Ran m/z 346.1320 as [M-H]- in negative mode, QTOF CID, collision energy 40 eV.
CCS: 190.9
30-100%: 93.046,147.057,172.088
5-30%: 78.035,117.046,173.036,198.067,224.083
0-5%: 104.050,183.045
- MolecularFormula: C19H17N5O2
- Proposed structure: CCc1c(C(=O)Nc2ccc3c(c2)C(=O)NC3)cnn1-c1ccccn1
